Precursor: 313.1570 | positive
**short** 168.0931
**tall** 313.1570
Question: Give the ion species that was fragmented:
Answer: [M+H]+
Question: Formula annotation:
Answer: C16H17FN6
Question: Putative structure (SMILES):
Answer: Cc1nc(C)c(F)c(N2CCN(c3ccc(C#N)nc3)CC2)n1
Question: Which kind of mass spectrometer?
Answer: Orbitrap ID-X
Question: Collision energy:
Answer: 20% (normalized)
